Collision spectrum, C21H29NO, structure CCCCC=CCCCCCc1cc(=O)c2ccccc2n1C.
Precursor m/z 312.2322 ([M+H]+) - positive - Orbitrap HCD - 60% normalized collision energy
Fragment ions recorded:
[132.057 / 3 | 158.060 / 3 [C10H8NO+] | 159.068 / 11 [C10H9NO+] | 173.084 / 45 [C11H11NO+] | 186.092 / 100 [C12H12NO+] | 187.099 / 9 [C12H13NO+] | 200.107 / 7 [C13H14NO+] | 214.123 / 3 [C14H16NO+] | 312.233 / 5 [C21H30NO+]]
